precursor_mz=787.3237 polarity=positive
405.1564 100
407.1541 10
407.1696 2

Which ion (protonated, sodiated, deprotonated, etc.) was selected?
[2M+Na]+
Write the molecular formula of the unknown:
C17H26N4O4S
Which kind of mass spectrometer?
Bruker timsTOF Pro 2
Energy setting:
20 eV
Collision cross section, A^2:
257.7
